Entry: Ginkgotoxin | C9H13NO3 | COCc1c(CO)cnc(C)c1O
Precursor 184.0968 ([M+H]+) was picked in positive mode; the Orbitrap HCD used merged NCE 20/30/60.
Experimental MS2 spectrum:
strong (>30%): 134.060 [C8H8NO+] 152.070 [C8H10NO2+]
medium (5-30%): 79.054 81.057 [C5H7N+] 95.049 106.065 [C7H8N+] 184.097 [C9H14NO3+]
weak (<5%): 80.049 [C5H6N+] 94.065 [C6H8N+] 96.081 [C6H10N+] 124.076 [C7H10NO+]
